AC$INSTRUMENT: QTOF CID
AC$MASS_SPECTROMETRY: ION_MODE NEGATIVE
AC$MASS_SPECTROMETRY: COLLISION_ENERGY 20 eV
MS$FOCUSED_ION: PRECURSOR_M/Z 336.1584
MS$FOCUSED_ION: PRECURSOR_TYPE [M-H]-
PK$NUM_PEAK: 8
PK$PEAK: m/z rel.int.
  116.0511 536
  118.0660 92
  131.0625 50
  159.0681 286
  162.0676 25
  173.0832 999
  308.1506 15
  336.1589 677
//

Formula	C17H19N7O
Groups	amide, benzene ring, imidazole
Smiles	Cc1ccc(-c2nnn(CC(=O)NC3CCc4nccn4C3)n2)cc1
Name	N-{5H,6H,7H,8H-imidazo[1,2-a]pyridin-6-yl}-2-[5-(4-methylphenyl)-2H-1,2,3,4-tetrazol-2-yl]acetamide
